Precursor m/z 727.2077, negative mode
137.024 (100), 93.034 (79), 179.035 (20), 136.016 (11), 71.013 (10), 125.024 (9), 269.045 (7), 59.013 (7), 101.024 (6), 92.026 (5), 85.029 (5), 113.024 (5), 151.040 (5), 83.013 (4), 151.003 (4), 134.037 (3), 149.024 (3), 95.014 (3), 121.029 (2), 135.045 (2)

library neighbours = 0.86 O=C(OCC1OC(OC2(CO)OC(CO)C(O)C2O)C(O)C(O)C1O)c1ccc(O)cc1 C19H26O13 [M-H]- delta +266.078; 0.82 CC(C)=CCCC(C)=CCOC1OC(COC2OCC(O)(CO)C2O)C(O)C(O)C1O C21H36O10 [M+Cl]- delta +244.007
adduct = [M+HCOO]-
neutral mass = 682.2109
formula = C31H38O17
diagnostic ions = 179.035 = caffeate; 113.024 = hexuronic-acid or hexose ring fragment; 59.013 = acetate or sugar cross-ring ion
smiles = COc1cc(C=CC(=O)OC2C(O)C(CO)OC2(CO)OC2OC(COC(=O)c3ccc(O)cc3)C(O)C(O)C2O)cc(OC)c1OC
name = Tenuifoliside A
main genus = Polygala
instrument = Orbitrap ID-X
collision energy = NCE 60
